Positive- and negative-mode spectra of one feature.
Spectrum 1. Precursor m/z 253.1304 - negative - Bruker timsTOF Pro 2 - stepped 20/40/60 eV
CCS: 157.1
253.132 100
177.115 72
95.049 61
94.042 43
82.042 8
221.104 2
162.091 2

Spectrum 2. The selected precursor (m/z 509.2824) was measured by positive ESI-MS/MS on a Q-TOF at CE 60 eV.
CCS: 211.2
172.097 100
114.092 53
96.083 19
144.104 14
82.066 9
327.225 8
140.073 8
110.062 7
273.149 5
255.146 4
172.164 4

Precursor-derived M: 254.1377 from 253.1304 as [M-H]-, 254.1376 from 509.2824 as [2M+H]+.
1. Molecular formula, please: C11H18N4O3
2. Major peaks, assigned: from the [2M+H]+ precursor, 144.104 C7H14NO2+, 140.073 C7H10NO2+, 114.092 C6H12NO+, 96.083 C6H10N+, 82.066 C5H8N+
3. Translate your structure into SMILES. COCC1(C(=O)O)CCCN1Cc1cnnn1C
4. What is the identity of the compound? 2-(methoxymethyl)-1-[(1-methyl-1H-1,2,3-triazol-5-yl)methyl]pyrrolidine-2-carboxylic acid
